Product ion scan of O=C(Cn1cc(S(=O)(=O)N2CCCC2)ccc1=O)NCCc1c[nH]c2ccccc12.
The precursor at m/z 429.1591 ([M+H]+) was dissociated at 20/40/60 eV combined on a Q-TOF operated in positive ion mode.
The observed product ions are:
**LARGE [above 30% of base peak]** 269.060,241.065
**MEDIUM [5-30%]** 177.103,200.002 [C7H6NO4S+],149.108,144.082 [C10H10N+],108.045 [C6H6NO+]
**SMALL [below 5%]** 147.092,107.061 [C6H7N2+],161.108 [C10H13N2+],172.007 [C6H6NO3S+],134.028 [C4H8NO2S+],148.076
